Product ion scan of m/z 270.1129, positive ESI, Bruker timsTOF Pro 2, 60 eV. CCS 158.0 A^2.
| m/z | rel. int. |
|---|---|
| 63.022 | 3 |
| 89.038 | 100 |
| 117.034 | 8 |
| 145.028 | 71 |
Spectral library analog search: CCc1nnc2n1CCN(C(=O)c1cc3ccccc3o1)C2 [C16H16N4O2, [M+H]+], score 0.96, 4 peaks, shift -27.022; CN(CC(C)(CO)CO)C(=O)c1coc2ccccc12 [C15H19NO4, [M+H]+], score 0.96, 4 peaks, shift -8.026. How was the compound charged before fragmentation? [M+H-H2O]+. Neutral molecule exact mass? 287.1158. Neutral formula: C16H17NO4. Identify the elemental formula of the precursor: C16H16NO3+. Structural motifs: carboxylic acid; amide; benzene ring; furan. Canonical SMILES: CC(CN(C(=O)c1coc2ccccc12)C1CC1)C(=O)O.
